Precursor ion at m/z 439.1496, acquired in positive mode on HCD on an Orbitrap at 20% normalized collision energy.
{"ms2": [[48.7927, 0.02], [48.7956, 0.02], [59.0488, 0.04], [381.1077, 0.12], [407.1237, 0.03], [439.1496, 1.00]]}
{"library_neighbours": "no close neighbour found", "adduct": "[M+H]+", "formula": "C23H22N2O7", "smiles": "COCCn1c(-c2cc(OC)c(OC)c(OC)c2)nc2oc3ccccc3c(=O)c2c1=O"}
